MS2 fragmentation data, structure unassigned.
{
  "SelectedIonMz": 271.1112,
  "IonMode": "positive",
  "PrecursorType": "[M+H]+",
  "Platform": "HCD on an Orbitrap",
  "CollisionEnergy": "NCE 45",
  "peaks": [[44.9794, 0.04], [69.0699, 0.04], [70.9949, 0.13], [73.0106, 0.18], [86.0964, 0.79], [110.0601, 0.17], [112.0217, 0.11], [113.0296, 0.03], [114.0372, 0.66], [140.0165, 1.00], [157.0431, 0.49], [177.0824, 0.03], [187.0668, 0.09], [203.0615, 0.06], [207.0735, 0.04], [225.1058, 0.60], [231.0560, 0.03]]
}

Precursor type [M+H]+; M(neutral) = 271.1112 - 1.0073 = 270.1039 Da.
Tolerance 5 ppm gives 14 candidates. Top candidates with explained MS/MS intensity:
C12H18N2O3S +0.4 ppm, 99%
C10H20F2N2S2 +1.2 ppm, 43%
C7H19ClN6OS +3.6 ppm, 44%
C9H19FN2O4S -3.8 ppm, 47%
The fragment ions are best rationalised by C12H18N2O3S (delta +0.4 ppm, RDBE 5).
Assigned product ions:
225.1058 C11H17N2OS+, loss of formic acid (or H2O + CO) (CH2O2)
157.0431 C6H9N2OS+, loss of C6H10O2
140.0165 C6H6NOS+, loss of C6H13NO2
114.0372 C5H8NS+, loss of C7H11NO3
112.0217 C5H6NS+, loss of C7H13NO3
110.0601 C6H8NO+, loss of C6H11NO2S
86.0964 C5H12N+, loss of C7H7NO3S
Taken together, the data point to Cc1nc(C)c(C(=O)NC(C)(C(=O)O)C(C)C)s1 (C12H18N2O3S).
FYI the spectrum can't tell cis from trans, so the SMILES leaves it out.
